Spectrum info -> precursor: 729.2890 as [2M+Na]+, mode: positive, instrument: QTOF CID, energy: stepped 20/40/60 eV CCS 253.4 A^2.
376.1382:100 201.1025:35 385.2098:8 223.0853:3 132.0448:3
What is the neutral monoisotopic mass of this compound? 353.1488. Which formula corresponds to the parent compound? C18H19N5O3. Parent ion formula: C36H38N10NaO6+. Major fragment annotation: 376.1382 C18H19N5NaO3+; 223.0853 C12H12N2NaO+; 201.1025 C12H13N2O+. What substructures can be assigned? amide, tertiary amine, benzene ring, pyrrolidine. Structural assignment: O=C(NC1CC1)c1noc(C2CCCN2Cc2nc3ccccc3o2)n1. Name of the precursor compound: 5-{1-[(1,3-benzoxazol-2-yl)methyl]pyrrolidin-2-yl}-N-cyclopropyl-1,2,4-oxadiazole-3-carboxamide.
